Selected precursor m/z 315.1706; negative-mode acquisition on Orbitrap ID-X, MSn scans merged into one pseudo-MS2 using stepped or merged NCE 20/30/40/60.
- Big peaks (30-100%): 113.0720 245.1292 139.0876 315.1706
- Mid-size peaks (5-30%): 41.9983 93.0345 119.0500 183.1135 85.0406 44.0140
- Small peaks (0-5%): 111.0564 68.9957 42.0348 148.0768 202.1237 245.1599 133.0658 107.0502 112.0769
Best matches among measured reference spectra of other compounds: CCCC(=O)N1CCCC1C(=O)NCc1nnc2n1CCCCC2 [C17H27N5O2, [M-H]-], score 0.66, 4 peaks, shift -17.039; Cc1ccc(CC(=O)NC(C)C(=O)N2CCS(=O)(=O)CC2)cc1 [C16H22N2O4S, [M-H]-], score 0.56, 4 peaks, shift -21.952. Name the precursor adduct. [M-H]-. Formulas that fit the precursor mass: C14H28F3O2P (-0.1 ppm), C13H25ClN6O (+0.1 ppm), C18H24N2O3 (-2.6 ppm), C18H27ClF2 (+3.0 ppm); 13 CHNOPSFCl formulas within 5 ppm. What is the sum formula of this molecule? C18H24N2O3. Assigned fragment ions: 245.1292 C14H17N2O2-, 139.0876 C7H11N2O-, 113.0720 C5H9N2O-. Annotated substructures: amide; benzene ring; pyrrolidine. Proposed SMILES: CCCC(=O)N1CCCC1C(=O)NC1COc2ccccc2C1.
